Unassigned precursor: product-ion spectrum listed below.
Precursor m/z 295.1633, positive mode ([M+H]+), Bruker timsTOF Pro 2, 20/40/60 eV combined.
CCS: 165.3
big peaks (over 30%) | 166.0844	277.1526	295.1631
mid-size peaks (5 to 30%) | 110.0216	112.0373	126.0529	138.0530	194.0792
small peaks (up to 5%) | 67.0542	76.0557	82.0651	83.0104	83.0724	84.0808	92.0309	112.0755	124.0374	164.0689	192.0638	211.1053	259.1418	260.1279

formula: C13H21F3N2O2
groups: amide; alcohol; tertiary amine; piperidine; trifluoromethyl
smiles: CC1(O)CC(NC(=O)C2CCCN(CC(F)(F)F)C2)C1
